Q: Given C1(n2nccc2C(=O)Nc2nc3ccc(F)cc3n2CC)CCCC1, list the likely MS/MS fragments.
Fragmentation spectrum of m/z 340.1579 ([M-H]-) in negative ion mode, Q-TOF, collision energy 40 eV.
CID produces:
strong (>30%): 176.027 [C8H3FN3O-] 67.031 108.082
medium (5-30%): 150.048 [C7H5FN3-] 340.158 [C18H19FN5O-] 272.098 [C13H11FN5O-] 178.078 [C9H9FN3-] 312.133 204.056
weak (<5%): 204.060 272.092 [C16H10N5-]
Collision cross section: 185.5
